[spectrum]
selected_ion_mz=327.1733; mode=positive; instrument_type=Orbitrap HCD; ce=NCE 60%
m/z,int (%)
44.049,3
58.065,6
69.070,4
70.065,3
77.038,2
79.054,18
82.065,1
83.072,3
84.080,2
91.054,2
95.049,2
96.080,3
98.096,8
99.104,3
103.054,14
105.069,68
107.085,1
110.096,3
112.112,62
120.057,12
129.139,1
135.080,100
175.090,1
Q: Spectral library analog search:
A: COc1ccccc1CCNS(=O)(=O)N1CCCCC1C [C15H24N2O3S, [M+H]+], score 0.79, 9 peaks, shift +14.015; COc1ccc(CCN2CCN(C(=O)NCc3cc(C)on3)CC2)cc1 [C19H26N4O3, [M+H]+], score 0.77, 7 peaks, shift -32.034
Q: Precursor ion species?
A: [M+H]+
Q: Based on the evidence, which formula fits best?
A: C16H26N2O3S
Q: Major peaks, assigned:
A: 135.080 C9H11O+; 112.112 C7H14N+; 105.069 C8H9+; 103.054 C8H7+; 79.054 C6H7+
Q: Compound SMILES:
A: COc1ccc(CCS(=O)(=O)NCC2CCN(C)CC2)cc1
